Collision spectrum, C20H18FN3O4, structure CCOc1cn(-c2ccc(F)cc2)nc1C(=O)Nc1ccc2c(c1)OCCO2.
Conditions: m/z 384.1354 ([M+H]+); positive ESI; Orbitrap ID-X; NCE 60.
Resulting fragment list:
56.049 171
84.044 46
110.040 96
122.040 750
123.035 48
124.055 59
148.055 37
150.071 96
160.055 43
177.082 96 C10H10FN2+
178.066 198
205.041 711 C10H6FN2O2+
205.077 208 C11H10FN2O+
215.061 999 C12H8FN2O+
223.051 160
233.072 139 C12H10FN2O2+
